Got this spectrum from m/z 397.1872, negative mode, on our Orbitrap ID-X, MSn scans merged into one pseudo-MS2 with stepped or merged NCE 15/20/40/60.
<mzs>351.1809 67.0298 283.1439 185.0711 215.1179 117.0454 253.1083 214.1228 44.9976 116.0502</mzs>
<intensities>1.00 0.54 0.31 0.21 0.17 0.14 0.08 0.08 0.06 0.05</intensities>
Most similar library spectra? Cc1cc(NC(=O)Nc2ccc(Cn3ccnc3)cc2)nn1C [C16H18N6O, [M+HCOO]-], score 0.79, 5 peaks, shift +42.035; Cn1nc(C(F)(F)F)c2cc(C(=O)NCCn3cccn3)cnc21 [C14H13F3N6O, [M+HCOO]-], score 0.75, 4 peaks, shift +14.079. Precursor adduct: [M+HCOO]-. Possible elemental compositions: C15H25ClN8 (-0.2 ppm), C20H24N4O2 (-2.6 ppm), C13H29N4O5P (+4.1 ppm); 21 CHNOPSFCl formulas within 5 ppm. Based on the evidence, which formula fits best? C20H24N4O2. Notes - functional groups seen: amide, benzene ring, pyrazole. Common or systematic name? 3,3-DIMETHYL-N-(4-{5-METHYL-4-[(1H-PYRAZOL-1-YL)METHYL]-1,3-OXAZOL-2-YL}PHENYL)BUTANAMIDE. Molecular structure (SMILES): Cc1oc(-c2ccc(NC(=O)CC(C)(C)C)cc2)nc1Cn1cccn1.
